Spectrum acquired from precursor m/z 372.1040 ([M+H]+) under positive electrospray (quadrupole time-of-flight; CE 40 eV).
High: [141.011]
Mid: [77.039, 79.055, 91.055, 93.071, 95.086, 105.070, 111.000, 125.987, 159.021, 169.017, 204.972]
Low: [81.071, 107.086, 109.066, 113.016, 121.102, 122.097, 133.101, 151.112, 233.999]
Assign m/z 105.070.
C8H9+
Which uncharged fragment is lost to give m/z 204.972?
C10H17NO
Elemental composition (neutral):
C17H22ClNO4S
Anyone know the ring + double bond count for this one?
7
What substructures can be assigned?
methoxy, sulfonamide, benzene ring, aryl chloride
Resolved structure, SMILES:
COc1ccc(Cl)c(S(=O)(=O)N2CC3(CCOCC3)C2C2CC2)c1
Known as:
2-(2-chloro-5-methoxybenzenesulfonyl)-1-cyclopropyl-7-oxa-2-azaspiro[3.5]nonane
